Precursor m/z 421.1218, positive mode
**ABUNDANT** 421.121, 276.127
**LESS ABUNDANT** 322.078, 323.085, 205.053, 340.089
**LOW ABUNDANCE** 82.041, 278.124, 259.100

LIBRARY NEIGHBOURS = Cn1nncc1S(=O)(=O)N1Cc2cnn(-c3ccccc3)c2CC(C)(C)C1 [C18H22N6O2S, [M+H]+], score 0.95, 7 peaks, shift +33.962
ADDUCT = [M+H]+
NEUTRAL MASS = 420.1135
CANDIDATE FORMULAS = C13H18F2N8O4S (+1.3 ppm), C18H21ClN6O2S (+2.4 ppm), C13H15F3N8O5 (+6.6 ppm), C11H26FN6O4PS2 (-7.9 ppm); 239 CHNOPSFCl formulas within 10 ppm
FORMULA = C18H21ClN6O2S
GROUPS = sulfonamide; benzene ring; pyrazole; aryl chloride
SMILES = Cn1nncc1S(=O)(=O)N1Cc2cnn(-c3ccccc3Cl)c2CC(C)(C)C1
INSTRUMENT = Bruker timsTOF Pro 2
COLLISION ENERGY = 20 eV
CCS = 195.5
